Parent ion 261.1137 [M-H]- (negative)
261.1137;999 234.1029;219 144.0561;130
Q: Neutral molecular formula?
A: C16H14N4
Q: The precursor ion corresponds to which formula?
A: C16H13N4-
Q: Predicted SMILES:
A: c1cncc(C2CC2Nc2ncnc3ccccc23)c1
Q: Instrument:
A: Orbitrap ID-X
Q: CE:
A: NCE 20%
